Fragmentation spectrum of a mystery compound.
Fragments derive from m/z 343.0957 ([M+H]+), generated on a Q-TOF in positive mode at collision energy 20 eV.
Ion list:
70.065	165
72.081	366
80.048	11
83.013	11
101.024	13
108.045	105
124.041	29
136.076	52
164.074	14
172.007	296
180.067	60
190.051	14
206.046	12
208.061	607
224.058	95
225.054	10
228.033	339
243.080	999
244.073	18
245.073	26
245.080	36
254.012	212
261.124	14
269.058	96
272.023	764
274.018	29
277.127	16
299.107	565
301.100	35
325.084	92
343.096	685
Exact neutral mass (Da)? 342.0886
Fragment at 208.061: C10H10NO4+
From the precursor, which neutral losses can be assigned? C4H9N (pyrrolidine) to 272.023
Anyone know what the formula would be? C14H18N2O6S
Functional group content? carboxylic acid, amide, phenol, sulfonamide, benzene ring, pyrrolidine
Top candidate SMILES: CC(C(=O)O)C(=O)Nc1cc(S(=O)(=O)N2CCCC2)ccc1O
